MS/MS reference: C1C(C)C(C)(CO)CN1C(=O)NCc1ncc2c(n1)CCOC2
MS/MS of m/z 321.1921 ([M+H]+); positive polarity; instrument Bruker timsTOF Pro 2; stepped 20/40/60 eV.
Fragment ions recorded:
mzs = np.array([192.077,130.123,321.193,122.060,162.067,156.103,95.086,119.061,112.113])
intensities = np.array([100,63,54,36,23,7,5,5,4])
ann = ["C9H10N3O2+","C7H16NO+","C16H25N4O3+","C7H8NO+","C8H8N3O+","C8H14NO2+","C7H11+","C7H7N2+","C7H14N+"]
